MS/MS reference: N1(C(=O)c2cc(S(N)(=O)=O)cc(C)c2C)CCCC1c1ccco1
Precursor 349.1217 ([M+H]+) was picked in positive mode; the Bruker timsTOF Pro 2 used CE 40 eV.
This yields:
+++ over 30%: 212.0384 [C9H10NO3S+]
++ 5 to 30%: 77.0396 [C6H5+]	91.0549 [C7H7+]	93.0704 [C7H9+]	103.0548 [C8H7+]	120.0815 [C8H10N+]	121.0653 [C8H9O+]	184.0436 [C8H10NO2S+]
Ion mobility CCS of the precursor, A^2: 177.5
